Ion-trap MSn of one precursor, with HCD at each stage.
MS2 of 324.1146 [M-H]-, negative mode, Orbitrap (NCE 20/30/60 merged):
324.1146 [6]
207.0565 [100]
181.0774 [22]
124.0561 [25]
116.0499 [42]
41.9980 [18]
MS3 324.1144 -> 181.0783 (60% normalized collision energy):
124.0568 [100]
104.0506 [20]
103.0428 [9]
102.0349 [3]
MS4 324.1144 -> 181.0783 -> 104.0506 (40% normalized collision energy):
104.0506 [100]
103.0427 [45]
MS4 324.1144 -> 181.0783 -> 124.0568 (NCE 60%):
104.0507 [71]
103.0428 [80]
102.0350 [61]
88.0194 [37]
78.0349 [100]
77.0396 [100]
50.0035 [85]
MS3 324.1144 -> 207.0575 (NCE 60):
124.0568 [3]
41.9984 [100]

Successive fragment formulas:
C18H15FN3O2- -(C9H5NO)-> C9H10FN2O- -(C2H4FNO)-> C7H6N-
C18H15FN3O2- -(C9H5NO)-> C9H10FN2O- -(C2H3NO)-> C7H7FN-
C18H15FN3O2- -(C8H7N)-> C10H8FN2O2-
Formula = C18H16FN3O2
Name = N-(3-fluoro-4-methylphenyl)-2-[(1H-indol-3-yl)formamido]acetamide
Smiles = Cc1ccc(NC(=O)CNC(=O)c2c[nH]c3ccccc23)cc1F
